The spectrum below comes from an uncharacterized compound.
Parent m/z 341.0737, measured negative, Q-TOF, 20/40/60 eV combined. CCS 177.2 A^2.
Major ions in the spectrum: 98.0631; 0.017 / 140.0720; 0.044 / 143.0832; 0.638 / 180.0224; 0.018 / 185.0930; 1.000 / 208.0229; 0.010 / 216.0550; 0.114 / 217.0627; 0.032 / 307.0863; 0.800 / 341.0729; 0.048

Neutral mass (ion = [M-H]-): 341.0737 + 1.0073 = 342.0810 Da.
Taking C15H19ClN2O3S from the 107 candidates at 10 ppm (+1.4 ppm error, RDBE 7).
Fragment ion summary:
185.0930 C8H13N2O3-, loss of C7H5ClS
143.0832 C6H11N2O2-, loss of C9H7ClOS
140.0720 C7H10NO2-, loss of C8H8ClNOS
Substructures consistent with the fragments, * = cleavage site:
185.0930 *CC(=O)N1CCC(O)(C(N)=O)CC1
143.0832 *N1CCC(O)(C(N)=O)CC1
140.0720 *CC(=O)N1CCC(*)(O)CC1
In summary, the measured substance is NC(=O)C1(O)CCN(C(=O)CSCc2ccc(Cl)cc2)CC1, of composition C15H19ClN2O3S.
